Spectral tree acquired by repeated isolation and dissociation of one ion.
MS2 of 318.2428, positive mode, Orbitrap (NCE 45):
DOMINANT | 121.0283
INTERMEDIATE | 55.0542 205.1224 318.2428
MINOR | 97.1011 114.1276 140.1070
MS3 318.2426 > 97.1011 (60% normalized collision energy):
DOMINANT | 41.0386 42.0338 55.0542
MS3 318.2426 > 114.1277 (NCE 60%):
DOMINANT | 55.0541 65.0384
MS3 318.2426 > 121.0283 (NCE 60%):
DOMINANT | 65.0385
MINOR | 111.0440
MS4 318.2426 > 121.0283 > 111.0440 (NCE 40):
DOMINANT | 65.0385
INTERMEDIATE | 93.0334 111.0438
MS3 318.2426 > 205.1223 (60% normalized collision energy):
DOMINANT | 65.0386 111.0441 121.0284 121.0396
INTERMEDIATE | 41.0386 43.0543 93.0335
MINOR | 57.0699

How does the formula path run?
C20H32NO2+ -(C13H19NO2)-> C7H13+
C20H32NO2+ -(C13H16O2)-> C7H16N+
C20H32NO2+ -(C13H27N)-> C7H5O2+
C20H32NO2+ -(C7H15N)-> C13H17O2+
1. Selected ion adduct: [M+H]+
2. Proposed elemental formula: C20H31NO2
3. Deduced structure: CCCCCCOc1ccc(C(=O)N2CC(C)CC(C)C2)cc1
4. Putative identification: (3,5-dimethylpiperidin-1-yl)[4-(hexyloxy)phenyl]methanone
